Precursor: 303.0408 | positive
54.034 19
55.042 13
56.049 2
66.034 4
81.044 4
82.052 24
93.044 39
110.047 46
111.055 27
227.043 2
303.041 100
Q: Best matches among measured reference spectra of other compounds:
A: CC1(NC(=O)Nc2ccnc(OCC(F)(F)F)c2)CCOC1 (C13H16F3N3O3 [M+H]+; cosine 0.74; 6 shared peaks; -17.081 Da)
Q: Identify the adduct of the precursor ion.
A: [M+H]+
Q: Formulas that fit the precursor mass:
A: C12H9F3N2O2S (-0.5 ppm), C14H7FN2O5 (-1.2 ppm), C8H8FN6O4P (+2.2 ppm); 34 CHNOPSFCl formulas within 5 ppm
Q: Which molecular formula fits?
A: C12H9F3N2O2S
Q: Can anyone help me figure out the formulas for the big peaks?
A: 93.044 C5H5N2+
Q: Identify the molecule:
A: 2-{[3-(trifluoromethyl)phenyl]sulfonyl}-3-pyridinamine
Q: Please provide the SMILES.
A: Nc1cccnc1S(=O)(=O)c1cccc(C(F)(F)F)c1
Q: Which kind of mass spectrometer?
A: Orbitrap ID-X, MSn scans merged into one pseudo-MS2
Q: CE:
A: merged NCE 20/40/45/60
